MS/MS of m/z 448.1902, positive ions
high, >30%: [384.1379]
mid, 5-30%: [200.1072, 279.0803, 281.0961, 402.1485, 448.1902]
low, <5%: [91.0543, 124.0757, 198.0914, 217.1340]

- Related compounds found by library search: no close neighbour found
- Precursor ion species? [M+H]+
- Give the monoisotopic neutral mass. 447.1828
- What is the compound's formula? C22H29N3O5S
- Top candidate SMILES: CCOC(=O)c1c(C)[nH]c(C)c1S(=O)(=O)N1CCC(C(=O)NCc2ccccc2)CC1
- Putative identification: ETHYL 4-{[4-(BENZYLCARBAMOYL)PIPERIDIN-1-YL]SULFONYL}-2,5-DIMETHYL-1H-PYRROLE-3-CARBOXYLATE
- Instrument: Orbitrap ID-X
- Energy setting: 20% (normalized)
